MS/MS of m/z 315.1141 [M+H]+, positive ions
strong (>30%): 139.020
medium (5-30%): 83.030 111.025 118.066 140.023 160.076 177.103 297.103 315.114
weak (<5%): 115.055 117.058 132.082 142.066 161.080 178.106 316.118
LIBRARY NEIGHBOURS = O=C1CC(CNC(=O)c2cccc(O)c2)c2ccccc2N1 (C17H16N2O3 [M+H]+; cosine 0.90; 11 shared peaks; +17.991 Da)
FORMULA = C17H15FN2O3
GROUPS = amide; lactam; phenol; benzene ring; aryl fluoride
SMILES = O=C1CC(CNC(=O)c2ccc(O)cc2F)c2ccccc2N1
NAME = 2-fluoro-4-hydroxy-N-[(2-oxo-1,2,3,4-tetrahydroquinolin-4-yl)methyl]benzamide
INSTRUMENT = Bruker timsTOF Pro 2
COLLISION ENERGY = stepped 20/40/60 eV
CCS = 170.6
